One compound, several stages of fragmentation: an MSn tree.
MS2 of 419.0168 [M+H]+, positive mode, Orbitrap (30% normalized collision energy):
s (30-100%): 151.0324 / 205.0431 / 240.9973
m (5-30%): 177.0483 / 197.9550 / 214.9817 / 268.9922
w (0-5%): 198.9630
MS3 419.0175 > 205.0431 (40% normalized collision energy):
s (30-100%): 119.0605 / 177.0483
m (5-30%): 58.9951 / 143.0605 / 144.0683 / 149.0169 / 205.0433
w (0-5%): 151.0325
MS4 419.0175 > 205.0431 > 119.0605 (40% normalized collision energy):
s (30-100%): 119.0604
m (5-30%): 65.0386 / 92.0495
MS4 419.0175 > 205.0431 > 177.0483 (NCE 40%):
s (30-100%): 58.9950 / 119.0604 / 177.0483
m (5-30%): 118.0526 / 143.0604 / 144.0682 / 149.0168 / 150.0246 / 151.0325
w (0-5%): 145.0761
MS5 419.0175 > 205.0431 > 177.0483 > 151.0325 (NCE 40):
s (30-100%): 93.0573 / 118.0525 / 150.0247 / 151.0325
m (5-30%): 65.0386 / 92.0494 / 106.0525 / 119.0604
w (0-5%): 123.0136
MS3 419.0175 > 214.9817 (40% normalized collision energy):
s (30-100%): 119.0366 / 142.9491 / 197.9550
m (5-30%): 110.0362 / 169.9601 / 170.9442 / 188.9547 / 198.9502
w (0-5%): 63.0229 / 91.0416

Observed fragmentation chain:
C17H16BrN4O2S+ -(C7H7BrN2O)-> C10H9N2OS+ -(C3H2OS)-> C7H7N2+
C17H16BrN4O2S+ -(C7H7BrN2O)-> C10H9N2OS+ -(CO)-> C9H9N2S+ -(C2H2)-> C7H7N2S+
C17H16BrN4O2S+ -(C10H8N2OS)-> C7H8BrN2O+
Determine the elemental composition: C17H15BrN4O2S. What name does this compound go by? KH7. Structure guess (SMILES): CC(Sc1nc2ccccc2[nH]1)C(=O)NN=Cc1cc(Br)ccc1O.
